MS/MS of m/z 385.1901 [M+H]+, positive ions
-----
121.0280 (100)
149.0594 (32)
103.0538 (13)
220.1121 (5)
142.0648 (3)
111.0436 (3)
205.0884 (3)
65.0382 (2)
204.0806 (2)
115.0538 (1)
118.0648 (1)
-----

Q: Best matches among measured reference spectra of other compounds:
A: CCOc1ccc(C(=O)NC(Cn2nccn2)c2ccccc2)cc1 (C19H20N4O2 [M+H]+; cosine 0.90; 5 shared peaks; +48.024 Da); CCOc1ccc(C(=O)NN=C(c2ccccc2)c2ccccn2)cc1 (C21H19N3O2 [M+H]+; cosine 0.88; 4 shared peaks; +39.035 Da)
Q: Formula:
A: C25H24N2O2
Q: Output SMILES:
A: CCOc1ccc(C(=O)NCC(c2ccccc2)c2c[nH]c3ccccc23)cc1
Q: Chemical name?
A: 4-ethoxy-N-[2-(1H-indol-3-yl)-2-phenylethyl]benzamide
Q: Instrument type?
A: Orbitrap ID-X
Q: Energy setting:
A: NCE 60%
